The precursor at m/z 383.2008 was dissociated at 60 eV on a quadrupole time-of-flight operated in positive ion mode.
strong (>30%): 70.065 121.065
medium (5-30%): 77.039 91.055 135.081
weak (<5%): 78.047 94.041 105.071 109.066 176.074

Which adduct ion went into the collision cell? [M+H]+. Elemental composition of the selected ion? C19H31N2O4S+. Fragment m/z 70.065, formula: C4H8N+. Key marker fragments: 77.039 = phenyl; 70.065 = pyrrolinium (proline/pyrrolidine immonium). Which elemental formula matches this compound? C19H30N2O4S. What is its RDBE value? 6. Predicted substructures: amide; methoxy; sulfonamide; benzene ring; pyrrolidine. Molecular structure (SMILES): CCCS(=O)(=O)N1CCCC1C(=O)NCC(C)(C)c1ccc(OC)cc1. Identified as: N-[2-(4-methoxyphenyl)-2-methylpropyl]-1-(propane-1-sulfonyl)pyrrolidine-2-carboxamide.
